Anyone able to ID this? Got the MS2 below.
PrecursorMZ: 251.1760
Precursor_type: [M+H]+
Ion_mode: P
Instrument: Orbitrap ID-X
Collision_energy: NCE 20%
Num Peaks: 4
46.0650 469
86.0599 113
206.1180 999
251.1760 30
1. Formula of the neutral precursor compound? C14H22N2O2
2. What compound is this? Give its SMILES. CCN(C)C(=O)Oc1cccc(C(C)N(C)C)c1
3. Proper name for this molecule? rivastigmine
